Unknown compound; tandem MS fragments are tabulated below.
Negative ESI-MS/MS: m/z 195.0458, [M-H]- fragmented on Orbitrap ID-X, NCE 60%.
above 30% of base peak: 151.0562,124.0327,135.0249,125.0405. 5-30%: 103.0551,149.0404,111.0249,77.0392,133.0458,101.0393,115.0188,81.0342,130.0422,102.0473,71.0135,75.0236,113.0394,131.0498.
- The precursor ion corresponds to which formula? C10H8FO3-
- Peak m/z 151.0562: C9H8FO-
- So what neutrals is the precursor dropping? CO2 (carbon dioxide) to 151.0562
- Give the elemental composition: C10H9FO3
- Anyone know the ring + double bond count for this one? 6
- Connectivity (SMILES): c1c(F)ccc2c1CCC(C(=O)O)O2
